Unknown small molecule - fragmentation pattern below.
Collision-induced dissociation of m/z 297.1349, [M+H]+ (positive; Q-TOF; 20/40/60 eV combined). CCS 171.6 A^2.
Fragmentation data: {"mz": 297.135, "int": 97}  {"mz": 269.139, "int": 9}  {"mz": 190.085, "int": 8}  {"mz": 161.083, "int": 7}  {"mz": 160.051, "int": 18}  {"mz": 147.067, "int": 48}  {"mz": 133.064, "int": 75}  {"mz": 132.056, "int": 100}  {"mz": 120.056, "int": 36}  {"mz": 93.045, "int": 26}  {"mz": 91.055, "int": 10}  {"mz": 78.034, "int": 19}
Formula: C16H16N4O2
Groups: amide, benzene ring, pyridine
Smiles: Cc1cccc(OCC(=O)NCc2nnc3ccccn23)c1
